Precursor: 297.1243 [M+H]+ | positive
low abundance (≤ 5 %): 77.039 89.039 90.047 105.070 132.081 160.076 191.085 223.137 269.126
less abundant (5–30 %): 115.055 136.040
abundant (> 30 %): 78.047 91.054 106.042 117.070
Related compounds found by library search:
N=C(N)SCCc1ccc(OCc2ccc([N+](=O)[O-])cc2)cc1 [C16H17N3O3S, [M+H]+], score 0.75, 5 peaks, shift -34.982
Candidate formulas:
C10H22ClN4O2P (+0.5 ppm), C17H16N2O3 (+3.1 ppm), C9H17F5N2O3 (+3.7 ppm), C14H20ClF3O (+5.2 ppm), C9H21ClN6OS (-5.4 ppm); 34 CHNOPSFCl formulas within 10 ppm
Assigned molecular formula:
C17H16N2O3
Precursor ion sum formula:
C17H17N2O3+
Annotated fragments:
117.070 C9H9+; 106.042 C7H6O+; 78.047 C6H6+
What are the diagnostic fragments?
91.054 = benzyl/tropylium; 77.039 = phenyl
Which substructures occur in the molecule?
amide; nitro; benzene ring
Annotated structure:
O=C(NCc1ccc([N+](=O)[O-])cc1)C1(c2ccccc2)CC1
Which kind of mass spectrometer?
Bruker timsTOF Pro 2
Energy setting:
40 eV
CCS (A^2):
174.5
